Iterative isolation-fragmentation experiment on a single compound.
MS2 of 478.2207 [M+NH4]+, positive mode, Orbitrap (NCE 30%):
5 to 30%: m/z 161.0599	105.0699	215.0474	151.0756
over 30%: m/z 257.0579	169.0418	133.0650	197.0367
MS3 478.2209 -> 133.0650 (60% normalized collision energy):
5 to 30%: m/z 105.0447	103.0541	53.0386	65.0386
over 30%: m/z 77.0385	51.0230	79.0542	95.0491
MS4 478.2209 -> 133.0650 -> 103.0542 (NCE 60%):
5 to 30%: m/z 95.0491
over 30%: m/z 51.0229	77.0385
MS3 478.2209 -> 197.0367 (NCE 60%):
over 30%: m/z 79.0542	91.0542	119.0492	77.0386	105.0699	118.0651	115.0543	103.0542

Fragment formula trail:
C22H37ClNO8+ -(C13H28ClNO7)-> C9H9O+ -(CH2O)-> C8H7+
C22H37ClNO8+ -(C12H27NO6)-> C10H10ClO2+
FORMULA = C22H33ClO8
NAME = Chlorovaltrate K
SMILES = O(CC1=COC(OC(=O)CC(C)C)C2C1CC(OC(C)=O)C2(O)CCl)C(=O)CC(C)C
